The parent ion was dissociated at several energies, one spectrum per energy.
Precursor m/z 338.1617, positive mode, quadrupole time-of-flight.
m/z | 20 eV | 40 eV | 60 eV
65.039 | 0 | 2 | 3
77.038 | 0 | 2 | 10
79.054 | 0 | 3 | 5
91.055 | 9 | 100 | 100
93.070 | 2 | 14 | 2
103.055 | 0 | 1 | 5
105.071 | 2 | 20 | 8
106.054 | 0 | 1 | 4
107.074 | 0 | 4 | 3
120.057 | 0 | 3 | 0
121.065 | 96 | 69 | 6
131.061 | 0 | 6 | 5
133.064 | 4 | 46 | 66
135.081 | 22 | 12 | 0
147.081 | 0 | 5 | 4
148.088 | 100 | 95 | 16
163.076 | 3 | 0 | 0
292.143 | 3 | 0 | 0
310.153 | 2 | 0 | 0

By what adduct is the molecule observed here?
[M+H]+
Give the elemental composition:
C18H19N5O2
Best-matching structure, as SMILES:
COc1ccccc1CCC(=O)Nc1ccc(C)c(-n2cnnn2)c1
